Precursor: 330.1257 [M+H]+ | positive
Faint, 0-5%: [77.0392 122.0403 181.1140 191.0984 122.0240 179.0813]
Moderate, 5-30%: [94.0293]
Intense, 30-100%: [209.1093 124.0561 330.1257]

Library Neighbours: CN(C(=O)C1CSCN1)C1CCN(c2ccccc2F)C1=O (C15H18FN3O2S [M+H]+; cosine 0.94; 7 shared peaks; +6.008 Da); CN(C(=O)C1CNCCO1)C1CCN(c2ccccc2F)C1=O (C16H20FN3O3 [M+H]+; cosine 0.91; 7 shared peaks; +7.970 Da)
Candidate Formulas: C17H16FN3O3 (+2.6 ppm), C15H18F3N3S (+3.3 ppm), C20H15N3O2 (+6.1 ppm), C11H25Cl2N5S (-7.1 ppm), C14H17F6NO (-9.1 ppm); 56 CHNOPSFCl formulas within 10 ppm
Formula: C17H16FN3O3
Fragments: 209.1093 C11H14FN2O+; 191.0984 C11H12FN2+; 181.1140 C10H14FN2+; 124.0561 C7H7FN+; 122.0403 C7H5FN+
Smiles: c1ccnc(C(=O)N(C)C2CCN(c3ccccc3F)C2=O)c1O
Instrument: Bruker timsTOF Pro 2
Collision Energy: stepped 20/40/60 eV
Ccs: 173.3
